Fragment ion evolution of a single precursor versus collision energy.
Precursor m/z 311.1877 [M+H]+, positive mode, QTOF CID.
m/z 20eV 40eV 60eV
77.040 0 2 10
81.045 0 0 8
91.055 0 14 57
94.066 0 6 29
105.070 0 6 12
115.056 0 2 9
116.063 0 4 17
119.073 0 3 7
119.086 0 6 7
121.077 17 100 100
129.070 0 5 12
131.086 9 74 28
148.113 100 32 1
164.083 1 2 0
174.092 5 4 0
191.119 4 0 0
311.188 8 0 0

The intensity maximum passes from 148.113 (C10H14N+) at low energy to 121.077 (C7H9N2+) at high energy.
1. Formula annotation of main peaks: 148.113 C10H14N+, 131.086 C10H11+, 129.070 C10H9+, 121.077 C7H9N2+, 116.063 C9H8+, 105.070 C8H9+, 94.066 C6H8N+, 91.055 C7H7+
2. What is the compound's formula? C18H22N4O
3. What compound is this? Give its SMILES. CC1c2ccccc2CCN1C(=O)NC1CCc2cn[nH]c2C1
